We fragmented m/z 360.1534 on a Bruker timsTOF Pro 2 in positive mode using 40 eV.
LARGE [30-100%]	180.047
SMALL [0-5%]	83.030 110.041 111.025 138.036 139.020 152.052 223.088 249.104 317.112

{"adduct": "[M+H]+", "formula": "C16H20F3N3O3", "smiles": "CC(=O)Nc1ccc(F)c(C(=O)N2CCN(CC(F)(F)CO)CC2)c1"}
